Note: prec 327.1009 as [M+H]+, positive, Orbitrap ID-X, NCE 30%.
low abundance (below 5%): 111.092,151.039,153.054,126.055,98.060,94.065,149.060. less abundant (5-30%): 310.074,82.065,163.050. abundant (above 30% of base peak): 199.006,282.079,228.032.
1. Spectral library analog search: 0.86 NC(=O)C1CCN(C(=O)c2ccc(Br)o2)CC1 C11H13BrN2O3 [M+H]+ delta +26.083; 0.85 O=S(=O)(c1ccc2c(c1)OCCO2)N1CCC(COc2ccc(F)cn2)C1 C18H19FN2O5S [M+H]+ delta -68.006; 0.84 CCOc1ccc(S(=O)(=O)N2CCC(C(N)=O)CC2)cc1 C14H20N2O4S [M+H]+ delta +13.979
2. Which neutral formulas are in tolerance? C14H18N2O5S (-0.1 ppm), C17H23ClS2 (+2.0 ppm), C15H11FN6O2 (+2.7 ppm), C12H15ClF4N4 (+4.6 ppm), C17H17F3OS (-4.9 ppm); 36 CHNOPSFCl formulas within 5 ppm
3. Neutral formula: C14H18N2O5S
4. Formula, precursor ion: C14H19N2O5S+
5. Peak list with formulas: 282.079 C13H16NO4S+, 228.032 C9H10NO4S+, 199.006 C8H7O4S+
6. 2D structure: c12ccc(S(=O)(=O)N3CCC(C(N)=O)CC3)cc1OCCO2
